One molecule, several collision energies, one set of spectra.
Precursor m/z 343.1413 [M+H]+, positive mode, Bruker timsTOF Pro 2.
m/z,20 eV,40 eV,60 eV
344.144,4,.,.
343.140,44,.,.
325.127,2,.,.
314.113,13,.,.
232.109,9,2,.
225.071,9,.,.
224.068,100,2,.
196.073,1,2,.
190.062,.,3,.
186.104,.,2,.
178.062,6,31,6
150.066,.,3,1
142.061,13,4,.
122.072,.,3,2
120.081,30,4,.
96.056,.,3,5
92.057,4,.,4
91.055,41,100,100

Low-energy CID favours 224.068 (C9H10N3O4+), whereas high-energy CID favours 91.055 (C7H7+).
fragments	314.113 C16H16N3O4+, 224.068 C9H10N3O4+, 178.062 C8H8N3O2+, 142.061 C5H8N3O2+, 120.081 C8H10N+, 91.055 C7H7+
formula	C17H18N4O4
smiles	O=C(O)Cn1ccc(NC(=O)C2CC(=O)N(Cc3ccccc3)C2)n1
